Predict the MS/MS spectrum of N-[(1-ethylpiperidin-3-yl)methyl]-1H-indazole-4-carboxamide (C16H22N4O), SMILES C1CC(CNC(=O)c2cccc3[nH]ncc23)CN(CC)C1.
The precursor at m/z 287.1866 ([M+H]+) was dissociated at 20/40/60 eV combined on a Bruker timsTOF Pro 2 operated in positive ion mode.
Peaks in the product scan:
287.187 100 C16H23N4O+
145.040 53 C8H5N2O+
117.045 40 C7H5N2+
90.034 14
126.129 7 C8H16N+
124.113 4 C8H14N+
72.081 3 C4H10N+
158.072 2 C9H8N3+
131.061 2
CCS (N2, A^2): 175.8
